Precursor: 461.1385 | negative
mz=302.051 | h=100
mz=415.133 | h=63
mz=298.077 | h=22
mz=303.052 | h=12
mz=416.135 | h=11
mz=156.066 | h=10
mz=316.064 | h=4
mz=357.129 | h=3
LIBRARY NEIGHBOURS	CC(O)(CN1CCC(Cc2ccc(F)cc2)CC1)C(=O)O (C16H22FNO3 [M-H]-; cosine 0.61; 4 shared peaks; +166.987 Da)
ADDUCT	[M+HCOO]-
FORMULA	C21H24N2O5S
FRAGMENTS	415.133 C21H23N2O5S-; 316.064 C16H14NO4S-; 302.051 C15H12NO4S-; 298.077 C13H16NO5S-; 156.066 C7H10NO3-
GROUPS	ester, amide, aniline nitrogen, sulfonamide, benzene ring
SMILES	c1(C(=O)OCC(=O)NCC(C)C)cccc(S(=O)(=O)N2CCc3ccccc32)c1
INSTRUMENT	Bruker timsTOF Pro 2
COLLISION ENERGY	20 eV
CCS	200.2
